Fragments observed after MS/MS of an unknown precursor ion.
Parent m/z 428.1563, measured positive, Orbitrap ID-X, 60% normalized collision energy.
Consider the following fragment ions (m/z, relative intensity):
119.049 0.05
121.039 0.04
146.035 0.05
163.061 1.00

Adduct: [M+H]+
Precursor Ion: C20H22N5O6+
Formula: C20H21N5O6
Groups: carboxylic acid, amide, benzene ring, pyrimidine
Smiles: Nc1nc(=O)c2c(CCc3ccc(C(=O)NC(CCC(=O)O)C(=O)O)cc3)c[nH]c2[nH]1
